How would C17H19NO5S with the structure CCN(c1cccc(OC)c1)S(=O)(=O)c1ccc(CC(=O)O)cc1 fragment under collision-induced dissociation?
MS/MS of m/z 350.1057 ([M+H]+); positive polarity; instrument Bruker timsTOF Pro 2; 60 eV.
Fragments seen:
77.039 → 26 "C6H5+"
93.058 → 27 "C6H7N+"
108.058 → 115 "C7H8O+"
121.053 → 70 "C7H7NO+"
136.076 → 999 "C8H10NO+"
150.092 → 22 "C9H12NO+"
CCS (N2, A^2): 173.1
